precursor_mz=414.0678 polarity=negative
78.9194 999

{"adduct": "[M+HCOO]-", "formula": "C15H20BrN3O3", "precursor_ion": "C16H21BrN3O5-", "fragments": "78.9194 Br-", "diagnostic_ions": "78.9194 = bromide", "smiles": "COCCC(=O)N1CCC(NC(=O)c2ccncc2Br)CC1", "instrument": "Bruker timsTOF Pro 2", "collision_energy": "40 eV", "ccs": "192.0"}
